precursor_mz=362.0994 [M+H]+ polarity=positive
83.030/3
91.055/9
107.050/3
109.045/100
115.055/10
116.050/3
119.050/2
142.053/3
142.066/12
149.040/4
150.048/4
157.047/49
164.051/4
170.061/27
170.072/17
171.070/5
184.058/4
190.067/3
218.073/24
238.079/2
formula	C14H17F2N3O4S
precursor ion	C14H18F2N3O4S+
name	(5-{[2-(difluoromethoxy)phenyl]methanesulfonyl}-4-propyl-4H-1,2,4-triazol-3-yl)methanol
smiles	CCCn1c(CO)nnc1S(=O)(=O)Cc1ccccc1OC(F)F
instrument	Bruker timsTOF Pro 2
collision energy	40 eV
ccs	169.8
